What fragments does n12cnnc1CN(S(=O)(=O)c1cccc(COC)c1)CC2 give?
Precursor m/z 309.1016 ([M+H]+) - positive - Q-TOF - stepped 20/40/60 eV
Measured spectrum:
strong (>30%): 309.102 [C13H17N4O3S+] 123.067 [C5H7N4+]
medium (5-30%): 277.076 [C12H13N4O2S+] 213.114 97.064 96.056 [C4H6N3+] 91.055 [C7H7+]
weak (<5%): 184.089 170.072 89.039 [C7H5+] 82.041 [C3H4N3+] 70.041 [C2H4N3+]
